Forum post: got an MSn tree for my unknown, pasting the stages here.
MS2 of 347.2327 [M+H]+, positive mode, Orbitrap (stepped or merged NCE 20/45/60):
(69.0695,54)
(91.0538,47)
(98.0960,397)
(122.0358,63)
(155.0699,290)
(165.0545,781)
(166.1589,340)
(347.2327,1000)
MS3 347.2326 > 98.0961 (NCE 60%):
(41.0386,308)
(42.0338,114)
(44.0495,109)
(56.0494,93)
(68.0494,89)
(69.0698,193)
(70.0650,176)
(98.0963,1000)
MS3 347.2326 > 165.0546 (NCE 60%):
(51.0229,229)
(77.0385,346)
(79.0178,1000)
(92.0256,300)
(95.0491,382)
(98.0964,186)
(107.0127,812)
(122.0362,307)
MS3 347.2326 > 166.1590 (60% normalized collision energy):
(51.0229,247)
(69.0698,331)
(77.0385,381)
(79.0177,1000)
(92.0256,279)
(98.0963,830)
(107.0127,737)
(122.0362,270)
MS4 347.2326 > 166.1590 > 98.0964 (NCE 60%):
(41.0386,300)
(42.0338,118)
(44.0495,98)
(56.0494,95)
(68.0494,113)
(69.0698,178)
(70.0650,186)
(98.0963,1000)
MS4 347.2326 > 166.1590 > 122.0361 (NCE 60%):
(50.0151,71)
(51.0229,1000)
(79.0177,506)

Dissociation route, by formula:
C20H31N2O3+ -(C14H19NO3)-> C6H12N+
C20H31N2O3+ -(C11H22N2)-> C9H9O3+
C20H31N2O3+ -(C9H11NO3)-> C11H20N+ -(C5H8)-> C6H12N+
Q: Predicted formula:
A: C20H30N2O3
Q: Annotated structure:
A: COc1cc(OC)cc(C(=O)NCC2CCN(C3CCCC3)CC2)c1
